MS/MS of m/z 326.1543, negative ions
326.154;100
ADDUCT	[M-H]-
CANDIDATE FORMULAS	C15H25N3O3S (-0.3 ppm), C13H27F2N3S2 (+0.4 ppm), C18H21F4N (+1.7 ppm), C16H18FN7 (+2.5 ppm), C16H26NO4P (+5.0 ppm); 17 CHNOPSFCl formulas within 5 ppm
FORMULA	C15H25N3O3S
PRECURSOR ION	C15H24N3O3S-
INSTRUMENT	Orbitrap ID-X
COLLISION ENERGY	NCE 20
